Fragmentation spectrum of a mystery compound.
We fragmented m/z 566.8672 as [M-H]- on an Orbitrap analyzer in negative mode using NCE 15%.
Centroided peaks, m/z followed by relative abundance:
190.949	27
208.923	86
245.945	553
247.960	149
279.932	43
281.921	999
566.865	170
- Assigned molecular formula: C16H16Cl4N2O4S4
- Output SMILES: O=S(=O)(NCCSSCCNS(=O)(=O)c1cc(Cl)ccc1Cl)c1cc(Cl)ccc1Cl
- What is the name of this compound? KC7f2
